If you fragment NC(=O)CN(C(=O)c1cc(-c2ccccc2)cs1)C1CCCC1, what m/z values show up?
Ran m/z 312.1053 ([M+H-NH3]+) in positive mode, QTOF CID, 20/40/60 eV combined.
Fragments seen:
+++ (>30%):
115.055, 187.022 [C11H7OS+]
++ (5-30%):
189.019
+ (<5%):
159.027 [C10H7S+], 284.111 [C17H18NOS+], 312.105 [C18H18NO2S+]
CCS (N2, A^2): 174.9
